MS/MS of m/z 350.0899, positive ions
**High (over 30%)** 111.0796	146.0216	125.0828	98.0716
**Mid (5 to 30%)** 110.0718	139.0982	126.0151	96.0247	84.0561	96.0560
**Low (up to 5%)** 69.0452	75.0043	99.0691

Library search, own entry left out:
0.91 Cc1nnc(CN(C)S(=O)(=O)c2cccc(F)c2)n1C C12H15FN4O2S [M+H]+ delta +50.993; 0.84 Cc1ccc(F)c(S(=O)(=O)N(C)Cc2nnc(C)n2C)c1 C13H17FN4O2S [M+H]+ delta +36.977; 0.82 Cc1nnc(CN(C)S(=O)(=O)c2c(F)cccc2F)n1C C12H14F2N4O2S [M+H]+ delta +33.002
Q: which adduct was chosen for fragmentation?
[M+H]+
Which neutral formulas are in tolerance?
C12H14F3N5O2S (+1.7 ppm), C8H21FN5O3PS2 (+5.4 ppm), C11H12N9O3P (+7.3 ppm), C11H22ClFNO6P (-8.9 ppm); 101 CHNOPSFCl formulas within 10 ppm
Give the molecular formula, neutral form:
C12H14F3N5O2S
Neutral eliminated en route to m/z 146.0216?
C6H12N4O2S
Which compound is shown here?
N-[(4,5-dimethyl-4H-1,2,4-triazol-3-yl)methyl]-N-methyl-6-(trifluoromethyl)pyridine-3-sulfonamide
Which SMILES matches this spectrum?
Cc1nnc(CN(C)S(=O)(=O)c2ccc(C(F)(F)F)nc2)n1C
Instrument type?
Bruker timsTOF Pro 2
CE:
60 eV
CCS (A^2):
176.1
